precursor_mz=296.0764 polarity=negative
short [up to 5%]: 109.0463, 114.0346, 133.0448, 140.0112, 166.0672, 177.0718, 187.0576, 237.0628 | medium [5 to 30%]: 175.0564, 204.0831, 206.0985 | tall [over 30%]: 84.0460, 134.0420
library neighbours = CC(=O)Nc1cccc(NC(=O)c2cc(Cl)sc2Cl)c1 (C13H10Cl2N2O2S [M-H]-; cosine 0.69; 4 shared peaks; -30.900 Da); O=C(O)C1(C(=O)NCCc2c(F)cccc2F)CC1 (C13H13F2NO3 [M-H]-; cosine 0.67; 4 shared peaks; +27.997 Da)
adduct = [M-H]-
neutral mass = 297.0835
candidate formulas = C14H16FNO3S (+0.6 ppm), C10H15N7S2 (+2.2 ppm), C17H15NO2S (+4.5 ppm), C13H19Cl2F2N (-8.7 ppm); 38 CHNOPSFCl formulas within 10 ppm
formula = C14H16FNO3S
precursor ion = C14H15FNO3S-
smiles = CSCc1cc(F)ccc1CNC(=O)C1(C(=O)O)CC1
instrument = Bruker timsTOF Pro 2
collision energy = 40 eV
ccs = 169.4
